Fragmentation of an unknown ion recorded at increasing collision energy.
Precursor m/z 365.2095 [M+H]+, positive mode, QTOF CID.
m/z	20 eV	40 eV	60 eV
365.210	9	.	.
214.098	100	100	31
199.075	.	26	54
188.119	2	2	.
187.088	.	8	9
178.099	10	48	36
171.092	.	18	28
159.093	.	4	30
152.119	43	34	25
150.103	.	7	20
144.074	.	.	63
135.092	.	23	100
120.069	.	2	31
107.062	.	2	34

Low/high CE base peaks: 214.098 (C12H12N3O+) / 135.092 (C8H11N2+).
Q: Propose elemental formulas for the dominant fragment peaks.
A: 214.098 C12H12N3O+; 178.099 C9H12N3O+; 171.092 C11H11N2+; 159.093 C10H11N2+; 152.119 C8H14N3+; 150.103 C8H12N3+; 135.092 C8H11N2+; 120.069 C7H8N2+
Q: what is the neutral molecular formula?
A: C20H24N6O
Q: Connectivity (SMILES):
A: C1(c2ncc[nH]2)CCN(C(=O)Nc2cnn(-c3ccc(C)cc3C)c2)CC1
Q: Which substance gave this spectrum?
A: N-[1-(2,4-dimethylphenyl)-1H-pyrazol-4-yl]-4-(1H-imidazol-2-yl)piperidine-1-carboxamide
